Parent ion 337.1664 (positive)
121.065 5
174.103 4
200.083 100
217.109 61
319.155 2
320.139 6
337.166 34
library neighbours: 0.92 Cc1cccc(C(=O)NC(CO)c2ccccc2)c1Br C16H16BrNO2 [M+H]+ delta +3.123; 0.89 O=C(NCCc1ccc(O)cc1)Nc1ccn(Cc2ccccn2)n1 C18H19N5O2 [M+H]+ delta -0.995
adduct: [M+H]+
neutral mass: 336.1586
candidate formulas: C19H20N4O2 (+1.5 ppm), C11H24F4N4OS (-4.7 ppm), C12H25FN6S2 (+7.5 ppm); 44 CHNOPSFCl formulas within 10 ppm
formula: C19H20N4O2
fragments: 320.139 C19H18N3O2+; 217.109 C11H13N4O+; 200.083 C11H10N3O+; 174.103 C10H12N3+; 121.065 C8H9O+
neutral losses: H3N (ammonia) to 320.139
rdbe: 12
groups: amide; alcohol; benzene ring
smiles: CCc1nc(-c2ccc(C(=O)NC(CO)c3ccccc3)cc2)n[nH]1
instrument: Bruker timsTOF Pro 2
collision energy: 20 eV
ccs: 190.2
